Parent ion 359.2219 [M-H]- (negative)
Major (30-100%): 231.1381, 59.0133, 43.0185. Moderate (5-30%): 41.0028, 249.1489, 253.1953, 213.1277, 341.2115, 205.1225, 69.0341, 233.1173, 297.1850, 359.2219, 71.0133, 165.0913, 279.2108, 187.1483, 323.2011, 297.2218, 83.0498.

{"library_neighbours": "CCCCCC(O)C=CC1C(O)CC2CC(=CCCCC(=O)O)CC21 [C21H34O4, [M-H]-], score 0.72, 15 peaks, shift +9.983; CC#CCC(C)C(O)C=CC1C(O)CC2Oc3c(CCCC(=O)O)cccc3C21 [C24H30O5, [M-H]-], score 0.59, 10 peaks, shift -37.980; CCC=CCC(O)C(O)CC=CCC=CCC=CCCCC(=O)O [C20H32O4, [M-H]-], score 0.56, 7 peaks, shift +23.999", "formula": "C22H32O4", "fragments": "341.2115 C22H29O3-, 253.1953 C19H25-, 249.1489 C15H21O3-, 231.1381 C15H19O2-, 213.1277 C15H17O-, 59.0133 C2H3O2-, 43.0185 C2H3O-, 41.0028 C2HO-", "class": "Fatty Acyls / Eicosanoids", "smiles": "CC#CCC(C)C(O)C=CC1C(O)CC2CC(=CCCCC(=O)O)CC21", "name": "Iloprost", "instrument": "Orbitrap ID-X", "collision_energy": "NCE 45"}
